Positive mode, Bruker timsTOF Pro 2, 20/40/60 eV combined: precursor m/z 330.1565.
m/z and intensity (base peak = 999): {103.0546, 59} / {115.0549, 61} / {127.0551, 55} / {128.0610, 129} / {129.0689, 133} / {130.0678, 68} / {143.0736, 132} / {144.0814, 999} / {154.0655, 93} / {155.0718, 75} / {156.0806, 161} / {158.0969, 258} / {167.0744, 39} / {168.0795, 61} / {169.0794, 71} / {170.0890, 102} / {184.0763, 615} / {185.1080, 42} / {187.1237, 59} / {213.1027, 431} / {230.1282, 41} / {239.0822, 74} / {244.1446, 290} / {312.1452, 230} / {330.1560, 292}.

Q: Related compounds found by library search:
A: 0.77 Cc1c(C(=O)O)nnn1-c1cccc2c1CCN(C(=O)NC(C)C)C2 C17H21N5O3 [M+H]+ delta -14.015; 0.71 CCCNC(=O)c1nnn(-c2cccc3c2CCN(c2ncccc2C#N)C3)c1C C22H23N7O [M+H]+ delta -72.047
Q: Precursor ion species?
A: [M+H]+
Q: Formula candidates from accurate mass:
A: C16H19N5O3 (+1.3 ppm), C13H25F2NO4S (+6.0 ppm), C14H16FN9 (-6.2 ppm); 40 CHNOPSFCl formulas within 10 ppm
Q: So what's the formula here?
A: C16H19N5O3
Q: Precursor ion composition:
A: C16H20N5O3+
Q: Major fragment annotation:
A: 312.1452 C16H18N5O2+; 184.0763 C12H10NO+; 144.0814 C10H10N+
Q: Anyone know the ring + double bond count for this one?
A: 10
Q: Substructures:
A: carboxylic acid; urea; benzene ring
Q: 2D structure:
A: CCNC(=O)N1CCc2c(cccc2-n2nnc(C(=O)O)c2C)C1
